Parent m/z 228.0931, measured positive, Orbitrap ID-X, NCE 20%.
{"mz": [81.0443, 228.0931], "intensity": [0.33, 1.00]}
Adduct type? [M+H]+
Give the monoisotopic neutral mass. 227.0859
Deduce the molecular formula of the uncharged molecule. C13H10FN3
What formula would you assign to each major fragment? 81.0443 C4H5N2+
Double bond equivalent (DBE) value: 10
Substructures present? nitrile, benzene ring, imidazole, aryl fluoride
Which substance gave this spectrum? osilodrostat
Structure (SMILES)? N#Cc1ccc(C2CCc3cncn32)c(F)c1
